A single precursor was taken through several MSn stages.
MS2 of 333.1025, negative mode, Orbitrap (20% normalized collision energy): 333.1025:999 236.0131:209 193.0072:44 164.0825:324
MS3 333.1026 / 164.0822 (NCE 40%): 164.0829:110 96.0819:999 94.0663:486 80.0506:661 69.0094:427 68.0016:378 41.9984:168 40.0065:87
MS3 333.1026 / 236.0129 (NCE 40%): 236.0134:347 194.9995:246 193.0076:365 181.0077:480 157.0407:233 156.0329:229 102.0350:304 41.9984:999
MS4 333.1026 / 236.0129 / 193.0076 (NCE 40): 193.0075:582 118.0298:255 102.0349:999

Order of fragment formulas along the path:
C15H17N4O3S-, minus C7H7NO2S gives C8H10N3O-
C15H17N4O3S-, minus C6H11N gives C9H6N3O3S-, minus CHNO gives C8H5N2O2S-
Adduct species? [M-H]-
What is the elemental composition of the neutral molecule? C15H18N4O3S
Inferred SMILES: C(C)C(C#N)(CC)c1nc(Cc2cccc(S(N)(=O)=O)c2)no1
